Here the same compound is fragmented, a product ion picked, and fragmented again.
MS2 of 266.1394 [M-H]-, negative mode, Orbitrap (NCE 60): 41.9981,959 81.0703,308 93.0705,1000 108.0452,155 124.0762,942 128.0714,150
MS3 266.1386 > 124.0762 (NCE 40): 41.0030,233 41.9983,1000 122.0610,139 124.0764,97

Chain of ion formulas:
C14H20NO4- -(C7H10O3)-> C7H10NO-
1. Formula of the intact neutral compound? C14H21NO4
2. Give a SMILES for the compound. O=C(O)C1CCCN(C(=O)C2CC23CCOCC3)C1
